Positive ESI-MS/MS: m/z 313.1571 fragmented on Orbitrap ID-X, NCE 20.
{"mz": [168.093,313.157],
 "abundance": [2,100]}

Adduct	[M+H]+
Formula	C16H17FN6
Smiles	Cc1nc(C)c(F)c(N2CCN(c3ccc(C#N)nc3)CC2)n1
